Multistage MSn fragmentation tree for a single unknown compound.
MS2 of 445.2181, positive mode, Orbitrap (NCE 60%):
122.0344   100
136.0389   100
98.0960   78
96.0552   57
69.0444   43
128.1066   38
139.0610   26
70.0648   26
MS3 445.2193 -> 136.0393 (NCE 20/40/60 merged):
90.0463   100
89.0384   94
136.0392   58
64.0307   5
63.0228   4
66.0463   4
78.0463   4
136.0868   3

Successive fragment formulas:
C21H29N6O5+ -(C14H23N5O3)-> C7H6NO2+
Which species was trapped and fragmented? [M+H]+. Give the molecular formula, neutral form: C21H28N6O5. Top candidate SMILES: CCC(NC(=O)Nc1cnn(CC(=O)N2CC(C)OC(C)C2)c1)c1cccc([N+](=O)[O-])c1.
